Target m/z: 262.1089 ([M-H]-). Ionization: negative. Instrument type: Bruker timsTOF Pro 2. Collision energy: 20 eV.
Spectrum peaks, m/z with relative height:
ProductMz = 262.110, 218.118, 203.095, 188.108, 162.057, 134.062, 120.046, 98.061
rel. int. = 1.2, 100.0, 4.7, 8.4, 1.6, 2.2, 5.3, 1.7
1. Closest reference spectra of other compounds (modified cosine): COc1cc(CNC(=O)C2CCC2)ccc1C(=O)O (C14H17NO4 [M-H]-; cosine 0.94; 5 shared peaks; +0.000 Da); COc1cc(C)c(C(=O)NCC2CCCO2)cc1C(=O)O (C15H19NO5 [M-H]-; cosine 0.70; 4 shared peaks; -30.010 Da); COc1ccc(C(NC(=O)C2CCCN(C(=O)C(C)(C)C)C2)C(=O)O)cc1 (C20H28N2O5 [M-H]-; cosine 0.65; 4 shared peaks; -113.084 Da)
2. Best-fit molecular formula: C14H17NO4
3. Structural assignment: c1cc(C(=O)O)c(OC)cc1CNC(=O)C1CC1C
